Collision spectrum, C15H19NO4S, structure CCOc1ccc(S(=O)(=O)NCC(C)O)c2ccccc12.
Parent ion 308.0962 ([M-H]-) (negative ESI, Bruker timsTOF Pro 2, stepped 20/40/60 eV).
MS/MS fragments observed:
[142.043]=0.54 "C10H6O-"
[158.037]=0.24
[170.061]=0.04
[206.004]=0.33 "C10H6O3S-"
[234.023]=0.16 "C11H8NO3S-"
[250.054]=0.15 "C12H12NO3S-"
[308.096]=1.00 "C15H18NO4S-"
Collision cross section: 174.4
